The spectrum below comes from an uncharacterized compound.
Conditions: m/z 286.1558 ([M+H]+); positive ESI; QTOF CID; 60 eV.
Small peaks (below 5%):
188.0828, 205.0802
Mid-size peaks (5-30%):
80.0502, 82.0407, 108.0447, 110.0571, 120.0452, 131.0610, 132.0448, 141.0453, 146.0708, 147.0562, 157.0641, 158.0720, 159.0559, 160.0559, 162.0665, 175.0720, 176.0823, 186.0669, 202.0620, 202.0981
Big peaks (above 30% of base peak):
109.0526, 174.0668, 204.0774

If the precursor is [M+H]+, then M = 286.1558 - 1.0073 = 285.1485 Da.
21 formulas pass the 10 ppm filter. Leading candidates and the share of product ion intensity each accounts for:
C8H21ClFN7O +1.8 ppm, 64%
C7H21FN7O2P +2.4 ppm, 82%
C16H19N3O2 +2.8 ppm, 94%
C11H20ClN7 +5.8 ppm, 84%
C9H16FN9O +8.2 ppm, 70%
Taking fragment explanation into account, C16H19N3O2 ranks highest (+2.8 ppm; RDBE 9).
Identify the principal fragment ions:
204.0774 C10H10N3O2+, loss of C6H10
202.0620 C10H8N3O2+, loss of C6H12
186.0669 C10H8N3O+, loss of C6H12O
174.0668 C9H8N3O+, loss of C7H12O
109.0526 C6H7NO+, loss of C10H13N2O
Fragment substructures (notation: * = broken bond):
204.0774 *Oc1ccc(Nc2nccn(*)c2=O)cc1
202.0620 *Oc1ccc(Nc2nccn(*)c2=O)cc1
186.0669 *c1ccc(Nc2nccn(*)c2=O)cc1
109.0526 *Nc1ccc(O*)cc1
Record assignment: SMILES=CCn1ccnc(Nc2ccc(OCC3CC3)cc2)c1=O; formula=C16H19N3O2
